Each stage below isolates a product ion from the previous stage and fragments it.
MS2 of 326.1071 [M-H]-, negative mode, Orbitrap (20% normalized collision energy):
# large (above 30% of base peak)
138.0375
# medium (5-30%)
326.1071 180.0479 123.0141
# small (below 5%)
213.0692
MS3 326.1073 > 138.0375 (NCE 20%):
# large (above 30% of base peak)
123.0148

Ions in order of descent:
C16H16N5OS- -(C9H8N4O)-> C7H8NS-
FORMULA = C16H17N5OS
SMILES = CSc1ccc(NC(=O)CCNc2cnc3cnccn23)cc1
NAME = 3-({IMIDAZO[1,2-A]PYRAZIN-3-YL}AMINO)-N-[4-(METHYLSULFANYL)PHENYL]PROPANAMIDE
